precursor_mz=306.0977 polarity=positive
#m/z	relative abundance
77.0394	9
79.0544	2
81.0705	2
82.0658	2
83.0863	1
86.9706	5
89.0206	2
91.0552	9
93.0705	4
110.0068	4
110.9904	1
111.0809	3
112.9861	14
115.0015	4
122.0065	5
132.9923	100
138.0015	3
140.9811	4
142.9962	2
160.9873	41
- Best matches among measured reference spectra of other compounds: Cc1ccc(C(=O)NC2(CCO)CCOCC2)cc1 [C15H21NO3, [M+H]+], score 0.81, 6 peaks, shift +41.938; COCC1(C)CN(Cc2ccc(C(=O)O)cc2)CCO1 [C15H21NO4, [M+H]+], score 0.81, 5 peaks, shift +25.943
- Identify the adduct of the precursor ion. [M+H]+
- Formula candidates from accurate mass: C8H12F5N5O2 (-2.3 ppm), C13H17F2NO3S (+2.3 ppm), C8H13ClFN9O (-3.7 ppm), C13H14F3NO4 (+9.6 ppm); 46 CHNOPSFCl formulas within 10 ppm
- Which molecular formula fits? C13H17F2NO3S
- Formula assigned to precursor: C13H18F2NO3S+
- Substructures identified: amide; alcohol; thiophene
- Putative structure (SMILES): O=C(NCCC1(O)CCCOC1)c1ccsc1C(F)F
- Instrument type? Bruker timsTOF Pro 2
- CE: 60 eV
- CCS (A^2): 165.0
